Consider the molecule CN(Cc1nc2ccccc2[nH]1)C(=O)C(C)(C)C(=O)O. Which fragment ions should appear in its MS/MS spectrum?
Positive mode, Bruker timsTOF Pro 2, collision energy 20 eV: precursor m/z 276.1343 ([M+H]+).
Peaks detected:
**s, over 30%** 232.1451 [C13H18N3O+] 162.1032 [C9H12N3+] 131.0609 [C8H7N2+]
**m, 5 to 30%** 276.1351 [C14H18N3O3+] 214.1344 [C13H16N3+]
**w, up to 5%** 258.1245 [C14H16N3O2+] 173.1080 119.0609 [C7H7N2+]
